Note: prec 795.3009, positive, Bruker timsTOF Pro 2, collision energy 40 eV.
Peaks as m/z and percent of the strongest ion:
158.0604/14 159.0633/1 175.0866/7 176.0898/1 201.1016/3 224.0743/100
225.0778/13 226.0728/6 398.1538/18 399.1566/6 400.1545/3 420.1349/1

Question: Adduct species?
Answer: [2M+H]+
Question: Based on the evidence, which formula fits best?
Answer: C21H23N3O3S
Question: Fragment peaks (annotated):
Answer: 224.0743 C11H14NO2S+, 175.0866 C10H11N2O+, 158.0604 C10H8NO+
Question: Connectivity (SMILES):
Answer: O=C(NC(C)c1ccc(N2CCCS2(=O)=O)cc1)c1c(C)[nH]c2ccccc12
